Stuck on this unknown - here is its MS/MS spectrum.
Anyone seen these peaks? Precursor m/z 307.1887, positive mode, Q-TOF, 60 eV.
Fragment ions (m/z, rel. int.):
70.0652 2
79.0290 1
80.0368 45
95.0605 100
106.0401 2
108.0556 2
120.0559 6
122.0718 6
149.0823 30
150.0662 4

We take [M+H]+, so the intact neutral weighs 307.1887 - 1.0073 = 306.1814 Da.
Formula: C14H22N6O2, +3.3 ppm, RDBE 7 (one of 20 candidates at 10 ppm).
Key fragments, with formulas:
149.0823 C7H9N4+, loss of C7H14N2O2
122.0718 C6H8N3+, loss of C8H15N3O2
120.0559 C6H6N3+, loss of C8H17N3O2
95.0605 C5H7N2+, loss of C9H16N4O2
80.0368 C4H4N2+, loss of C10H19N4O2
With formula C14H22N6O2, the structure that explains the spectrum is C1CC(NC(=O)c2cnc(N(C)C)cn2)CN1C(=O)NCC.
Other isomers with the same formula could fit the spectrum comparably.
